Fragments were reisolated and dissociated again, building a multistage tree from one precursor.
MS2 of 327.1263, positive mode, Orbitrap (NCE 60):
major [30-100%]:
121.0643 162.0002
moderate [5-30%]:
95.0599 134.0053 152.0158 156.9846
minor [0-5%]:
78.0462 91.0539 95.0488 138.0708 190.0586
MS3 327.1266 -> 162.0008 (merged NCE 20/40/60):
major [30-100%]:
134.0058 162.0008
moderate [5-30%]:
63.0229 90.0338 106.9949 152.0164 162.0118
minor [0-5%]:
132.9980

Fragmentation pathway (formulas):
C17H19N4OS+ -(C9H15N3)-> C8H4NOS+
Q: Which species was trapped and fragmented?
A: [M+H]+
Q: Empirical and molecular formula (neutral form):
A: C17H18N4OS
Q: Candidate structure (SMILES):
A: Cn1cc(C2CCCN(C(=O)c3ccc4ncsc4c3)C2)cn1
